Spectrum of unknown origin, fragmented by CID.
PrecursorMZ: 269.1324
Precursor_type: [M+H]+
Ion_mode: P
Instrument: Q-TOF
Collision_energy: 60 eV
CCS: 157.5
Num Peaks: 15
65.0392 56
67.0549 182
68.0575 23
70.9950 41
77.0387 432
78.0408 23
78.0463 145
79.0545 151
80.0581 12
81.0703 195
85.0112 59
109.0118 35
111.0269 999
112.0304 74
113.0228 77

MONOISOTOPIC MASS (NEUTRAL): 268.1245. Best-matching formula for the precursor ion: C13H21N2O2S+. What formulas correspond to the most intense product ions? 111.0269 C6H7S+, 85.0112 C4H5S+, 81.0703 C6H9+, 79.0545 C6H7+, 78.0463 C6H6+, 77.0387 C6H5+, 67.0549 C5H7+, 65.0392 C5H5+. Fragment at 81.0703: C6H9+. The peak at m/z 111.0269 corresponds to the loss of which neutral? C7H14N2O2. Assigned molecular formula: C13H20N2O2S. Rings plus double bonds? 5. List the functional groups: alcohol; urea; thiophene. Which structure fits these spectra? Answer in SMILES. CC(NC(=O)NC1(CO)CCCC1)c1cccs1.
